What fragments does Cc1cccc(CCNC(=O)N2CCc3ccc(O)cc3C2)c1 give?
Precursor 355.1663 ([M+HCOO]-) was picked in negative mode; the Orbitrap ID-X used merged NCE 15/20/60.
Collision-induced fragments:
44.998 84
119.050 20
148.076 74
309.161 100
